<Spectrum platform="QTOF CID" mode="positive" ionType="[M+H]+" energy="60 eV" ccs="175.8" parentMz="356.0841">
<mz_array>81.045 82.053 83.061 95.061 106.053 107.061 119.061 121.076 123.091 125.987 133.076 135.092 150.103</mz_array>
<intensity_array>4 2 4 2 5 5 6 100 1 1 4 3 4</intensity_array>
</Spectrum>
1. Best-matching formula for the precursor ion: C15H19ClN3O3S+
2. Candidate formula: C15H18ClN3O3S
3. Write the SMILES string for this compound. COc1ccc(Cl)c(S(=O)(=O)NCC2CCn3ccnc3C2)c1
4. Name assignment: 2-chloro-N-({5H,6H,7H,8H-imidazo[1,2-a]pyridin-7-yl}methyl)-5-methoxybenzene-1-sulfonamide
